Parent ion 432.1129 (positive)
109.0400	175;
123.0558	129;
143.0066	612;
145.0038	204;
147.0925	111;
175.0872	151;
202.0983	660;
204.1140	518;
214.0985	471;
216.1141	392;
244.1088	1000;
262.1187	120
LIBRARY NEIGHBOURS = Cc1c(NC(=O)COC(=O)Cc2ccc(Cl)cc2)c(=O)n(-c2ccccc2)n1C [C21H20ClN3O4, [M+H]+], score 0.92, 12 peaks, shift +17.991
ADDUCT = [M+H]+
CANDIDATE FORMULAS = C21H19ClFN3O4 (+1.9 ppm), C18H25NO7S2 (-3.8 ppm), C21H21NO7S (+4.1 ppm), C28H18NO2P (-4.4 ppm), C16H22FN5O4S2 (-9.5 ppm); 240 CHNOPSFCl formulas within 10 ppm
FORMULA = C21H19ClFN3O4
SMILES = n1(-c2ccccc2)c(=O)c(NC(=O)COC(=O)Cc2c(F)cccc2Cl)c(C)n1C
INSTRUMENT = Bruker timsTOF Pro 2
COLLISION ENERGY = 40 eV
CCS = 198.8
